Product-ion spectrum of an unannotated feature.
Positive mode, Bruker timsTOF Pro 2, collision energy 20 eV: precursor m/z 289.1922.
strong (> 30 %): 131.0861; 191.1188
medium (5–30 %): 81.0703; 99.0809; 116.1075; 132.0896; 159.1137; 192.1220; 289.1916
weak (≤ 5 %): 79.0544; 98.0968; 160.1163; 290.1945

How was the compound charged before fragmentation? [M+H]+
Give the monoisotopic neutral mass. 288.1838
PRECURSOR_FORMULA: C17H25N2O2+
Main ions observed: 191.1188 C11H15N2O+, 159.1137 C7H15N2O2+, 131.0861 C10H11+, 99.0809 C6H11O+, 81.0703 C6H9+
Which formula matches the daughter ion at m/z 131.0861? C10H11+
Neutral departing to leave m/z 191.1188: C6H10O
Proposed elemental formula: C17H24N2O2
Calculate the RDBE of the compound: 7
What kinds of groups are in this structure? alcohol, urea, benzene ring
SMILES: Cc1cccc2c1CCC2NC(=O)NC(C)(CO)C1CC1
